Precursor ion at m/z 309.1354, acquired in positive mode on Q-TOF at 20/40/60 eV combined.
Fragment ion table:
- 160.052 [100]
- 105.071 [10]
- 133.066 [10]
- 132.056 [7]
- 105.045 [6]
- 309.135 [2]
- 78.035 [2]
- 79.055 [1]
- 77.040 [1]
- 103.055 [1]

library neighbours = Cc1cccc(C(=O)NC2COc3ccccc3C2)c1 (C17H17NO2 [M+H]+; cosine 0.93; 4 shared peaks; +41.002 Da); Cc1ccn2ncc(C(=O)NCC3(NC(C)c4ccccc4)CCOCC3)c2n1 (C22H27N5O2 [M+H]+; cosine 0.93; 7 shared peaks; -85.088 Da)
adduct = [M+H]+
neutral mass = 308.1273
candidate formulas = C17H16N4O2 (+2.6 ppm), C9H21ClN8S (-5.6 ppm), C13H22ClFN2O3 (-7.1 ppm); 36 CHNOPSFCl formulas within 10 ppm
formula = C17H16N4O2
fragments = 160.052 C8H6N3O+; 133.066 C9H9O+; 132.056 C7H6N3+; 105.071 C8H9+
smiles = c1cc(CNC(=O)c2cnn3ccc(C)nc23)cc2c1COC2
